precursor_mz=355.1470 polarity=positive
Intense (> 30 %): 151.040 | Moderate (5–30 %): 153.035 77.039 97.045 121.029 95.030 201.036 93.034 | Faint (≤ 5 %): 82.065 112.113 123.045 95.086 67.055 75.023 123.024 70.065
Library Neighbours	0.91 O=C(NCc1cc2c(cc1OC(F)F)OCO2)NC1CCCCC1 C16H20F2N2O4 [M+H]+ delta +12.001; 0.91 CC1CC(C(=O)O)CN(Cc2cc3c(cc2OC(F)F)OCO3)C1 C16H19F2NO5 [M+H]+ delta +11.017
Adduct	[M+H]+
Formula	C17H20F2N2O4
Diagnostic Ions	77.039 = phenyl
Groups	urea, benzene ring
Smiles	O=C(NCc1cc2c(cc1OC(F)F)OCO2)NCC1(C2CC2)CC1
Instrument	Bruker timsTOF Pro 2
Collision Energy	60 eV
Ccs	178.1
